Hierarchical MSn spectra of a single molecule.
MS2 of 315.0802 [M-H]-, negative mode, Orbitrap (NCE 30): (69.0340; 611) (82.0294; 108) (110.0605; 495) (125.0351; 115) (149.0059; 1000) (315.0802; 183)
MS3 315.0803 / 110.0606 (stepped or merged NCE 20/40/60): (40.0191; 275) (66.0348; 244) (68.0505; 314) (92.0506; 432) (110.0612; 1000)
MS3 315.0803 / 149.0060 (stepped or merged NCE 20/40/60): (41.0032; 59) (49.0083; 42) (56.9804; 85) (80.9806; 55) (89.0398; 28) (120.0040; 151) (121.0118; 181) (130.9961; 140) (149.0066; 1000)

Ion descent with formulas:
C16H15N2O3S-, minus C10H7NO2S gives C6H8NO-
C16H15N2O3S-, minus C8H10N2O2 gives C8H5OS-
1. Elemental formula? C16H16N2O3S
2. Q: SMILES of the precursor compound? Cc1noc(C)c1CC(=O)NCc1cc(-c2ccco2)cs1
